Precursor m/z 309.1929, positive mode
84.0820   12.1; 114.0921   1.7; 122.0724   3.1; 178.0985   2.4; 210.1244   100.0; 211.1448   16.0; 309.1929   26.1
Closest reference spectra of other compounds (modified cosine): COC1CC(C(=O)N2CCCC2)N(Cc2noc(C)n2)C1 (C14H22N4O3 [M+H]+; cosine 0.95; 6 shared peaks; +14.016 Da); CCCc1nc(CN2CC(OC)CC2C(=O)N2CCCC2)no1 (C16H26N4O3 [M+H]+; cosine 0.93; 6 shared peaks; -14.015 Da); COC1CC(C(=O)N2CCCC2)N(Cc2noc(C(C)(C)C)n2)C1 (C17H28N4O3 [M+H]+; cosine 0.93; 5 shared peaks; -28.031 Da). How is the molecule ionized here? [M+H]+. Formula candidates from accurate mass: C15H24N4O3 (+2.5 ppm), C14H29ClN2O3 (-3.4 ppm), C14H28O7 (+6.9 ppm), C12H28N4O3S (-8.4 ppm); 14 CHNOPSFCl formulas within 10 ppm. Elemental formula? C15H24N4O3. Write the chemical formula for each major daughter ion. 211.1448 C11H19N2O2+; 210.1244 C10H16N3O2+; 122.0724 C6H8N3+; 84.0820 C5H10N+. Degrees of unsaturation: 6. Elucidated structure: CCc1nc(CN2CC(OC)CC2C(=O)N2CCCC2)no1. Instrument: Bruker timsTOF Pro 2. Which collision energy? 20 eV. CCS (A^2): 172.7.
